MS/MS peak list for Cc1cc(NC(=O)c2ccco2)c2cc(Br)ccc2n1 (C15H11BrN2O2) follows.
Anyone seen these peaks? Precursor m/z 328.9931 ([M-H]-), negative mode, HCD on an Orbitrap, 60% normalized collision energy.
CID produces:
large (over 30%): 67.0182 [C4H3O-], 78.9182 [Br-] | medium (5 to 30%): 41.9980 [CNO-]
